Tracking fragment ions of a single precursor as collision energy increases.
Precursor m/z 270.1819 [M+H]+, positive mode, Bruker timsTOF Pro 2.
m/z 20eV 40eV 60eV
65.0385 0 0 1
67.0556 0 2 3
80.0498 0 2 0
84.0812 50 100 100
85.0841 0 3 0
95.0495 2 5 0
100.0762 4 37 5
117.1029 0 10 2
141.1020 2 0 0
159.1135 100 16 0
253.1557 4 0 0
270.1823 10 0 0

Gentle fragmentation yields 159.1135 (C7H15N2O2+) as the main ion, while stronger fragmentation makes 84.0812 (C5H10N+) the main ion.
What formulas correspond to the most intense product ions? 159.1135 C7H15N2O2+, 117.1029 C5H13N2O+, 100.0762 C5H10NO+, 84.0812 C5H10N+. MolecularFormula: C13H23N3O3. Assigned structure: C(=O)(N1CCOC(CNC(C)=O)C1)C1(N)CCCC1.
